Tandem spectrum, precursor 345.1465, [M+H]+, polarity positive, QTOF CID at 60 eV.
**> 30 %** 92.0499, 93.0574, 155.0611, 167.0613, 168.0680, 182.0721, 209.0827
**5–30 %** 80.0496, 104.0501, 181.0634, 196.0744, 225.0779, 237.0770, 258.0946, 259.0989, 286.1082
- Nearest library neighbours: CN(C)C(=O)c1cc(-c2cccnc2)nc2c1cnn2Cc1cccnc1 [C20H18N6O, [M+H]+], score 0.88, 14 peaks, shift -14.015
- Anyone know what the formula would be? C19H16N6O
- Which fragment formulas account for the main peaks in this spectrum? 225.0779 C12H9N4O+; 209.0827 C12H9N4+; 93.0574 C6H7N+; 92.0499 C6H6N+; 80.0496 C5H6N+
- Structure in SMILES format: c1cncc(Cn2ncc3c(C(=O)NC)cc(-c4cccnc4)nc32)c1
- Library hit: N-methyl-6-(pyridin-3-yl)-1-[(pyridin-3-yl)methyl]-1H-pyrazolo[3,4-b]pyridine-4-carboxamide
